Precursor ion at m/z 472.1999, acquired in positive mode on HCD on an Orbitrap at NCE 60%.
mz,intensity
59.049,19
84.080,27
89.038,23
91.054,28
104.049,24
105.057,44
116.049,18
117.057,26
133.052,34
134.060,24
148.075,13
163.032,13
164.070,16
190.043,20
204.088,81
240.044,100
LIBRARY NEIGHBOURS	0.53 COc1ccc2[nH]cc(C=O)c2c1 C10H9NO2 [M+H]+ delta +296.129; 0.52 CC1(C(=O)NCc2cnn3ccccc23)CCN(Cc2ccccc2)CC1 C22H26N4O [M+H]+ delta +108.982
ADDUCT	[M+H]+
CANDIDATE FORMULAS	C19H35Cl2F4NO3 (-0.8 ppm), C22H34Cl2F3NO2 (+1.6 ppm), C16H34N5O7PS (+2.1 ppm), C23H29N5O4S (-3.0 ppm), C24H33ClF2NO2P (+4.4 ppm); 106 CHNOPSFCl formulas within 5 ppm
FORMULA	C23H29N5O4S
FRAGMENTS	240.044 C9H10N3O3S+; 105.057 C7H7N+; 91.054 C7H7+
DIAGNOSTIC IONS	91.054 = benzyl/tropylium; 84.080 = tetrahydropyridinium (piperidine type)
RDBE	12
SMILES	C(Cn1nnc2cc(S(=O)(=O)N3CCCCC3C(=O)Nc3ccccc3CC)ccc21)OC
